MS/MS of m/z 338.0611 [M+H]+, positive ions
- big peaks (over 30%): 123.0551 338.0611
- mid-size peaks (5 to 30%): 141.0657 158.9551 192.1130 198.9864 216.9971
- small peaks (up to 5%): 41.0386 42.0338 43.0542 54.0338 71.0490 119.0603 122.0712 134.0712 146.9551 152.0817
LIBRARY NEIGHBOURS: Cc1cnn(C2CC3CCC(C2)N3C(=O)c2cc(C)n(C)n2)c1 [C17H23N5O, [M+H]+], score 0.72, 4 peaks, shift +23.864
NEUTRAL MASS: 337.0538
FORMULA: C13H16BrN5O
SMILES: Cc1cc(C(=O)N2CC(Cn3cc(Br)cn3)C2)nn1C
INSTRUMENT: Orbitrap ID-X, MSn scans merged into one pseudo-MS2
COLLISION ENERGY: merged NCE 15/20/30/40/60
